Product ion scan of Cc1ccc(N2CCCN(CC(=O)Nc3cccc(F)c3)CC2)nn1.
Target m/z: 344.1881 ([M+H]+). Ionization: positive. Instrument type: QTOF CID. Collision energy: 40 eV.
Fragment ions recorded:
strong (>30%): 122.0717 [C6H8N3+] 150.1031 [C8H12N3+]
medium (5-30%): 124.0563 [C7H7FN+] 136.0874 [C7H10N3+] 148.0874 [C8H10N3+] 162.1029 [C9H12N3+] 176.1187 [C10H14N3+]
